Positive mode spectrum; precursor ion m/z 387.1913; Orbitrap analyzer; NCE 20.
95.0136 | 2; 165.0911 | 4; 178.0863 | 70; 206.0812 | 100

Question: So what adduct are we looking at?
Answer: [M+H]+
Question: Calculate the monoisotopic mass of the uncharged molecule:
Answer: 386.1842
Question: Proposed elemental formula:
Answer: C21H26N2O5
Question: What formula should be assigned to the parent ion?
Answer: C21H27N2O5+
Question: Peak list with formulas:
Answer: 206.0812 C11H12NO3+, 178.0863 C10H12NO2+, 165.0911 C10H13O2+
Question: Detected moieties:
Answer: amide, methoxy, benzene ring, piperidine, furan
Question: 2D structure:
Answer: CCOc1ccc(CNC(=O)C2CCCCN2C(=O)c2ccco2)cc1OC
